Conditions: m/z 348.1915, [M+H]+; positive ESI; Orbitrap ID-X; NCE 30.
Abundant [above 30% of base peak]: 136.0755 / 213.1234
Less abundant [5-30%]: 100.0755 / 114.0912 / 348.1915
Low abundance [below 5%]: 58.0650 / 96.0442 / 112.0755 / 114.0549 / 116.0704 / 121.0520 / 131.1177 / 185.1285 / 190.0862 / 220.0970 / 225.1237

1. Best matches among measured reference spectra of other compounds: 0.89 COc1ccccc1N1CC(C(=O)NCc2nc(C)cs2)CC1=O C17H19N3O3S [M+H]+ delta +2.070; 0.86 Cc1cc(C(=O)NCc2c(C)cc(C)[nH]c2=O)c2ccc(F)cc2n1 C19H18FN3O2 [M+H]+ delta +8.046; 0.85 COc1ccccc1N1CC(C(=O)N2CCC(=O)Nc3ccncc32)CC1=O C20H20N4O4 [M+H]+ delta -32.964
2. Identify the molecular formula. C18H25N3O4
3. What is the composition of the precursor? C18H26N3O4+
4. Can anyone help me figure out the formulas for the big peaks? 213.1234 C10H17N2O3+, 136.0755 C8H10NO+, 114.0912 C6H12NO+
5. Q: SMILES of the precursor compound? c1(N2CC(C(=O)NCC3CN(C)CCO3)CC2=O)ccccc1OC
